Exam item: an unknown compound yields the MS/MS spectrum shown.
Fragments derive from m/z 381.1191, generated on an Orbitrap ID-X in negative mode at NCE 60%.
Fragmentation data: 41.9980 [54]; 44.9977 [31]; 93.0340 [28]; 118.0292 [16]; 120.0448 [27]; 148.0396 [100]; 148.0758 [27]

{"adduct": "[M+Cl]-", "formula": "C16H21F3N2O3", "smiles": "c1ccc2c(c1)C(NC(=O)NC(C(C)C)C(F)(F)F)C(CO)CO2"}
